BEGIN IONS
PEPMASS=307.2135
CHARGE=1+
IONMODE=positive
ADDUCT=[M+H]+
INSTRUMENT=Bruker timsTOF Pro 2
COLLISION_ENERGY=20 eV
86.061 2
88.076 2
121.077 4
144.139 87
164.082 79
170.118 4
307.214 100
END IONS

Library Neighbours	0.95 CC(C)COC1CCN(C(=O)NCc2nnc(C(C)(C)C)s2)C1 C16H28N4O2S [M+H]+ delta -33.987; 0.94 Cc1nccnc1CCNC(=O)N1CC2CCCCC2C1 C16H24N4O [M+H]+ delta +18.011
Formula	C16H26N4O2
Precursor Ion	C16H27N4O2+
Fragments	170.118 C9H16NO2+, 164.082 C8H10N3O+, 144.139 C8H18NO+
Smiles	CC(C)C1CN(C(=O)NC2CCc3[nH]cnc3C2)CCCO1
